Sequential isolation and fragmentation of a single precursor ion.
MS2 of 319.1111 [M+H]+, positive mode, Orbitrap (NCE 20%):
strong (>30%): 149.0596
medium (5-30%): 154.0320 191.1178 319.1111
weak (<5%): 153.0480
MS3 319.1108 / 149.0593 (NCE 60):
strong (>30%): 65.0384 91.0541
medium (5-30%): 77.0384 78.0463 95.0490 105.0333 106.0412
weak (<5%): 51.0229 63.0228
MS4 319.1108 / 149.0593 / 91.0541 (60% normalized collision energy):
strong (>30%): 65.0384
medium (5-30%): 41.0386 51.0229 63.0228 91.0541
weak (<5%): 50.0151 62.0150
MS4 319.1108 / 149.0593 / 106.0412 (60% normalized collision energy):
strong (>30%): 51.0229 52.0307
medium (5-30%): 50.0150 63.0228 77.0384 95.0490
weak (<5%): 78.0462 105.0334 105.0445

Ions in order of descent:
C16H19N2O3S+, minus C7H10N2OS gives C9H9O2+, minus C2H2O2 gives C7H7+
C16H19N2O3S+, minus C7H10N2OS gives C9H9O2+, minus C2H3O gives C7H6O+
1. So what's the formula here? C16H18N2O3S
2. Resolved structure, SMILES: COc1c(C)cccc1C(=O)NCCNC(=O)c1cccs1
